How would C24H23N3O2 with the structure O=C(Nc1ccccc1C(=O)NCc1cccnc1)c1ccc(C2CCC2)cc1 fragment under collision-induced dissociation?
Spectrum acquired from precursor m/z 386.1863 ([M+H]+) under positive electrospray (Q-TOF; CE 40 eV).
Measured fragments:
109.077 = 28 C6H9N2+, 131.050 = 100 C9H7O+, 146.024 = 16 C8H4NO2+, 159.081 = 86 C11H11O+, 250.087 = 84 C16H12NO2+, 278.118 = 25 C18H16NO2+
CCS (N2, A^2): 191.4
